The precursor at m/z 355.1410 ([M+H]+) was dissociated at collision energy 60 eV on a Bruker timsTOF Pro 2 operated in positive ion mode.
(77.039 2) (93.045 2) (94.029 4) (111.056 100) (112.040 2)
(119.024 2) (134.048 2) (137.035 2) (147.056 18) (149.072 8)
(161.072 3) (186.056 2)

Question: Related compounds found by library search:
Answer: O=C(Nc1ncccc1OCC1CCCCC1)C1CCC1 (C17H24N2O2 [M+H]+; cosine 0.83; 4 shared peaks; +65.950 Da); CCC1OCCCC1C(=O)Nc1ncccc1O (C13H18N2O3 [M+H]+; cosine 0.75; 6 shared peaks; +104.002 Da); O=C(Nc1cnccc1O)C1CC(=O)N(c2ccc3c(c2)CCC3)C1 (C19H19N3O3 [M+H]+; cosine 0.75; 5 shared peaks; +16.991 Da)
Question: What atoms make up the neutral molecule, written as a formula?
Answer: C18H18N4O4
Question: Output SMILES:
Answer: COc1ccc(-c2noc(CCCC(=O)Nc3ccncc3O)n2)cc1
